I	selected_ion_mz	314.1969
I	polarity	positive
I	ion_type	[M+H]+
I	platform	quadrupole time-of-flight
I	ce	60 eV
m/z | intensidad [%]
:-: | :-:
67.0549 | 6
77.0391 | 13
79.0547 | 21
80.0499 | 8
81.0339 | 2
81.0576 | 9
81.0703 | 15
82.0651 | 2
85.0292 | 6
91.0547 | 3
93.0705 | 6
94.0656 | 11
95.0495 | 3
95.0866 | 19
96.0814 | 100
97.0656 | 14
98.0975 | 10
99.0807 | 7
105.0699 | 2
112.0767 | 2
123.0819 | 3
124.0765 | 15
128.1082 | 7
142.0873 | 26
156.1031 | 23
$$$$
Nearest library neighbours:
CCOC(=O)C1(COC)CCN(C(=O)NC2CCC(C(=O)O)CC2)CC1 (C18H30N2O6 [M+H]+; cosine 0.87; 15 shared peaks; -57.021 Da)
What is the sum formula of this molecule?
C16H27NO5
Interpreted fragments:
156.1031 C8H14NO2+, 142.0873 C7H12NO2+, 96.0814 C6H10N+
Unsaturation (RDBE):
4
functional_groups:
carboxylic acid, amide, methoxy, piperidine
Which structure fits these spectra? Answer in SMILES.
COCC1(C(=O)O)CCN(C(=O)CCC2CCCCO2)CC1
